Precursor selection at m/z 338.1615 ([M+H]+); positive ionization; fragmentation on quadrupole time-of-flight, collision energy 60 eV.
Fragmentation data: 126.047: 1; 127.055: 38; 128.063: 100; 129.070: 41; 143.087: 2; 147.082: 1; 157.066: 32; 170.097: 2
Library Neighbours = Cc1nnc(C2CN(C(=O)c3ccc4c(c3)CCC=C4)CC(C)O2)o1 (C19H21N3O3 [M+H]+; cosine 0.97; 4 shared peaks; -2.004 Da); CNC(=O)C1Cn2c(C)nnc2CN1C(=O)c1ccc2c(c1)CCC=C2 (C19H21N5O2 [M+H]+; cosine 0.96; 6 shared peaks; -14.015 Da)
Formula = C18H19N5O2
Smiles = Cc1nnc2n1CC(C(N)=O)N(C(=O)c1ccc3c(c1)CCC=C3)C2
Name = 7-(7,8-dihydronaphthalene-2-carbonyl)-3-methyl-5H,6H,7H,8H-[1,2,4]triazolo[4,3-a]pyrazine-6-carboxamide
